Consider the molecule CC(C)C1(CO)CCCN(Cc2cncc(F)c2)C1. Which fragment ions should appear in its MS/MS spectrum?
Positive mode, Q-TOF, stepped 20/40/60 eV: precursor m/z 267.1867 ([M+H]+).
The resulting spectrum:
[82.066, 2%]  [83.029, 15%]  [90.034, 5%]  [96.081, 9%]  [110.040, 45%]  [112.056, 5%]  [124.112, 3%]  [126.128, 3%]  [153.083, 4%]  [156.139, 9%]  [191.098, 3%]  [249.176, 9%]  [267.187, 100%]
Ion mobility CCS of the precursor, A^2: 161.2
